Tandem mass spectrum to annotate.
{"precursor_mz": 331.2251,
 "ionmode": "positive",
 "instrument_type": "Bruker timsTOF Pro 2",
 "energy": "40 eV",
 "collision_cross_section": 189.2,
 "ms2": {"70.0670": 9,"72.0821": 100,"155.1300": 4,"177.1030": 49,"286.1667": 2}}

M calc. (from [M+H]+): 331.2251 - 1.0073 = 330.2178 Da
My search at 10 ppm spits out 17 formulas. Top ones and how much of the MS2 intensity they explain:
C14H27FN6O2 -0.4 ppm, 100%
C15H31N4O2P -1.9 ppm, 70%
C9H28ClFN10 +2.2 ppm, 92%
C17H26N6O +3.1 ppm, 100%
C16H30N2O5 +7.1 ppm, 70%
Tie-break: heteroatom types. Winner C17H26N6O (+3.1 ppm, RDBE 8); runner-up C14H27FN6O2 needs more element kinds.
Fragment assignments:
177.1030 C10H13N2O+, loss of C7H14N4
155.1300 C7H15N4+, loss of C10H12N2O
72.0821 C4H10N+, loss of C13H17N5O
70.0670 C4H8N+, loss of C13H19N5O
Fragments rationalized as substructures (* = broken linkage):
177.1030 *C(=O)c1cc(C2CCCCC2)n[nH]1
155.1300 *Nc1ccn(CCN(C)C)n1
72.0821 *CCN(C)C
70.0670 *CCN(C)C
Solution: 3-cyclohexyl-N-{1-[2-(dimethylamino)ethyl]-1H-pyrazol-3-yl}-1H-pyrazole-5-carboxamide (C17H26N6O), SMILES CN(C)CCn1ccc(NC(=O)c2cc(C3CCCCC3)n[nH]2)n1.
